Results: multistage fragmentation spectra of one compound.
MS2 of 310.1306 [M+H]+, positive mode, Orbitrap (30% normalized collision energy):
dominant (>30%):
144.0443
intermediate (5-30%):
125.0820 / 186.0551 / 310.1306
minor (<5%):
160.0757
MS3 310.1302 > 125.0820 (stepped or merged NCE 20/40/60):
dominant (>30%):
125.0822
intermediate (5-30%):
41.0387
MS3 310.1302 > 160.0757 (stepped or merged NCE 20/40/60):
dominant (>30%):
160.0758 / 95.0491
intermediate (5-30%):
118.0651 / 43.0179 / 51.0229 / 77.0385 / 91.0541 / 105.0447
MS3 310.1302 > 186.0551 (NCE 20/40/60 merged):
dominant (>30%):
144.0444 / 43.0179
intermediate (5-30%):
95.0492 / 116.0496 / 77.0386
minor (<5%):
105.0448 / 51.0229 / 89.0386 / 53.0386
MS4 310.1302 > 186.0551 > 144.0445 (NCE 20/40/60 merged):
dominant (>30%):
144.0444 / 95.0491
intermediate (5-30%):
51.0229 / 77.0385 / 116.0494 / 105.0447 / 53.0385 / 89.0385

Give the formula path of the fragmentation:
C16H16N5O2+ -(C11H7NO2)-> C5H9N4+
C16H16N5O2+ -(C6H6N4O)-> C10H10NO+
C16H16N5O2+ -(C5H8N4)-> C11H8NO2+ -(C2H2O)-> C9H6NO+
1. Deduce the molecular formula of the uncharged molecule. C16H15N5O2
2. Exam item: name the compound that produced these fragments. N-(4-cyclopropyl-4H-1,2,4-triazol-3-yl)-5-methyl-3-phenyl-1,2-oxazole-4-carboxamide
3. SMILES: Cc1onc(-c2ccccc2)c1C(=O)Nc1nncn1C1CC1
